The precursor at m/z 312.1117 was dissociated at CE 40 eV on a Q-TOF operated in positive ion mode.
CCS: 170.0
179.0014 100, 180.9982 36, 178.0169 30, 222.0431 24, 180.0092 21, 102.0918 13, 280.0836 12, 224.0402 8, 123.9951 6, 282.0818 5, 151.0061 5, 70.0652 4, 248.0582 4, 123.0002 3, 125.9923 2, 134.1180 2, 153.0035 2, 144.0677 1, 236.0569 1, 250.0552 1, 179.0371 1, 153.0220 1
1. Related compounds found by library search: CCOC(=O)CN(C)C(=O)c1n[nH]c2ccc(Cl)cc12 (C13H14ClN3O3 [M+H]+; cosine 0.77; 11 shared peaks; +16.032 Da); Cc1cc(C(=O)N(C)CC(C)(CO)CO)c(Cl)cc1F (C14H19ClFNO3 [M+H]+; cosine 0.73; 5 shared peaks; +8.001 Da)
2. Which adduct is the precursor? [M+H]+
3. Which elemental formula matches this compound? C14H18ClN3O3
4. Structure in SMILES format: c1cc2[nH]nc(C(=O)N(CCOC)CCOC)c2cc1Cl
